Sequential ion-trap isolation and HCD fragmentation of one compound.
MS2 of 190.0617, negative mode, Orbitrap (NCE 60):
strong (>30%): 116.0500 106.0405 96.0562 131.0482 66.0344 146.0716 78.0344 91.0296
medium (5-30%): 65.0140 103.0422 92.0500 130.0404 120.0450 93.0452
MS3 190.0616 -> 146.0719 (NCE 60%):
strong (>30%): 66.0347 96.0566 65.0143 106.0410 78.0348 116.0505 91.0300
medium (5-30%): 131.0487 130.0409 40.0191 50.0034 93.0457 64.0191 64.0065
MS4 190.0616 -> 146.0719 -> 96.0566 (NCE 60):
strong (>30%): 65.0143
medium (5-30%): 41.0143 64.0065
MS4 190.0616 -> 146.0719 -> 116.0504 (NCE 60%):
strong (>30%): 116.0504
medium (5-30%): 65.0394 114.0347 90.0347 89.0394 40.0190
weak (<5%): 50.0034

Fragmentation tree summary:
C9H8N3O2- -(CO2)-> C8H8N3- -(C4H2)-> C4H6N3-
C9H8N3O2- -(CO2)-> C8H8N3- -(H2N2)-> C8H6N-
Question: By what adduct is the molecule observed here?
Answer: [M-H]-
Question: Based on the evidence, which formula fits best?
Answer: C9H9N3O2
Question: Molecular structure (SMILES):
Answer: OC(=O)c1cnc2cc(C)nn2c1C
